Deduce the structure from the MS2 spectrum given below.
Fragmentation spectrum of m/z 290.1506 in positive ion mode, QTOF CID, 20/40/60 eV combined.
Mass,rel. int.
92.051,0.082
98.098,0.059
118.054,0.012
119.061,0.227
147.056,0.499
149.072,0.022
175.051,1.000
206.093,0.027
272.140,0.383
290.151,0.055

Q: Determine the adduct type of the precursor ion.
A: [M+H]+
Q: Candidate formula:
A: C15H19N3O3
Q: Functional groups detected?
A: amide, alcohol, benzene ring, imidazole
Q: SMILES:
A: C1(CO)(CN(C)C(=O)c2ccc3[nH]c(=O)n(C)c3c2)CC1
Q: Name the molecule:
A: N-{[1-(hydroxymethyl)cyclopropyl]methyl}-N,3-dimethyl-2-oxo-2,3-dihydro-1H-1,3-benzodiazole-5-carboxamide
